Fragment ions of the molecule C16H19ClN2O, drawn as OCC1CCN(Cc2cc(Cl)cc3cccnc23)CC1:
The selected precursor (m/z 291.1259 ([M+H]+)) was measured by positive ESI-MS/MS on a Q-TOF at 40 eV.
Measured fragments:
<pre>
[176.027,100] = C10H7ClN+
[141.058,13] = C10H7N+
[291.127,2] = C16H20ClN2O+
</pre>
